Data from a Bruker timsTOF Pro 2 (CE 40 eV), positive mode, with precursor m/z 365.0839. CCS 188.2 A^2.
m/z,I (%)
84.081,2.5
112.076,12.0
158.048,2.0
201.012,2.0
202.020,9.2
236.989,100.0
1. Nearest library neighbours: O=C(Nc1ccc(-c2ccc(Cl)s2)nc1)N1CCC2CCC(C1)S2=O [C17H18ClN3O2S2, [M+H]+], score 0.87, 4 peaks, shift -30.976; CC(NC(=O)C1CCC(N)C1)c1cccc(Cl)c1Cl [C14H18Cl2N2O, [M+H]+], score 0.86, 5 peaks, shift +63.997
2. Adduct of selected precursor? [M+H]+
3. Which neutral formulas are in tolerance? C24H13ClN2 (-0.3 ppm), C13H12N6O7 (-0.3 ppm), C16H17ClN4O2S (+1.5 ppm), C10H12F3N8O2P (-1.8 ppm); 146 CHNOPSFCl formulas within 10 ppm
4. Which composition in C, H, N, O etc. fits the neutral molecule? C16H17ClN4O2S
5. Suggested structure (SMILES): CN(C(=O)Nc1ccc(-c2ccc(Cl)s2)nc1)C1CC(C(N)=O)C1
6. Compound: (1s,3s)-3-({[6-(5-chlorothiophen-2-yl)pyridin-3-yl]carbamoyl}(methyl)amino)cyclobutane-1-carboxamide
